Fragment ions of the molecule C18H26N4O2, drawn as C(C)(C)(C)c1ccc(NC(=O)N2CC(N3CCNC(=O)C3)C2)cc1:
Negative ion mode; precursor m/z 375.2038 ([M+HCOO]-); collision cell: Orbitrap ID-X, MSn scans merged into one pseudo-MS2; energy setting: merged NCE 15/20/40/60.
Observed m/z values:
> 30 %: 44.998 154.098 329.198 125.072
5–30 %: 41.998 148.113 203.119
≤ 5 %: 58.030 56.050 99.056 174.092 97.041
